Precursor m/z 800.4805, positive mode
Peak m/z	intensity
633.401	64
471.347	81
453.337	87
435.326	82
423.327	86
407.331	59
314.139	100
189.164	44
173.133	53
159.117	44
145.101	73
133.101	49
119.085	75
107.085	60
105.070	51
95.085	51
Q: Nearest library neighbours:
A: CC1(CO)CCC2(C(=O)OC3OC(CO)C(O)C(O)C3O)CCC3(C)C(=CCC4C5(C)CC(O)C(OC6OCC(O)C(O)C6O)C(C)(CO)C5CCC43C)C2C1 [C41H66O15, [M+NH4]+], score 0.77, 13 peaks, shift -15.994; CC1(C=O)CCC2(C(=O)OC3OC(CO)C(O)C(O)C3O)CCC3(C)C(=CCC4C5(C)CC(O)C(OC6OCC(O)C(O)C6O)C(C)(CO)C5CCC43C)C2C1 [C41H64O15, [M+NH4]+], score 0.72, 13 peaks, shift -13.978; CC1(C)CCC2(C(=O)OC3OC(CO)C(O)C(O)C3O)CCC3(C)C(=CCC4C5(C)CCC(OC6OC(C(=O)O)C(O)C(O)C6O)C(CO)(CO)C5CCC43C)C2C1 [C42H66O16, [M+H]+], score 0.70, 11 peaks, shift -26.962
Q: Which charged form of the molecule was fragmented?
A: [M+NH4]+
Q: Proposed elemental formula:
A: C41H66O14
Q: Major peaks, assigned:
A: 453.337 C30H45O3+, 435.326 C30H43O2+, 423.327 C29H43O2+
Q: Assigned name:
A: 3-Ara-28-Glc-Bayogenin
Q: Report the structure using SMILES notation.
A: CC1(C)CCC2(C(=O)OC3OC(CO)C(O)C(O)C3O)CCC3(C)C(=CCC4C5(C)CC(O)C(OC6OCC(O)C(O)C6O)C(C)(CO)C5CCC43C)C2C1
Q: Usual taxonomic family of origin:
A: Fabaceae
Q: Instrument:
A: Orbitrap ID-X, MSn scans merged into one pseudo-MS2
Q: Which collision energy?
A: merged NCE 15/20/40/60
